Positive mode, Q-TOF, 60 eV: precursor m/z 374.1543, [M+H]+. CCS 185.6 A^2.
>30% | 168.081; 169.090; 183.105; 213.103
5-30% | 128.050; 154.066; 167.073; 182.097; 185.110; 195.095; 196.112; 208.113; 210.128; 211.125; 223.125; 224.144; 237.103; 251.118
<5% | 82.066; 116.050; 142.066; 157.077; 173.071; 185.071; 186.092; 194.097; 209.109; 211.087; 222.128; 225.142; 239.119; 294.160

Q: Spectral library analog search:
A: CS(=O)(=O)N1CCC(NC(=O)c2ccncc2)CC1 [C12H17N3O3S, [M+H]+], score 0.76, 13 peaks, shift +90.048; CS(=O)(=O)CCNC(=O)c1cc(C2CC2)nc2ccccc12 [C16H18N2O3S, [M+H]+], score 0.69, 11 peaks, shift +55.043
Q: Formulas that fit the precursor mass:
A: C19H23N3O3S (+2.7 ppm), C13H25F2N3O5S (-3.4 ppm), C11H28ClN7OS2 (-4.0 ppm), C15H27F3NO2PS (+4.8 ppm), C11H21F6N3O4 (+9.1 ppm); 84 CHNOPSFCl formulas within 10 ppm
Q: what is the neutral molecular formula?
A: C19H23N3O3S
Q: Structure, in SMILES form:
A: CS(=O)(=O)N1CCC(NC(=O)c2cc(C3CC3)nc3ccccc23)CC1
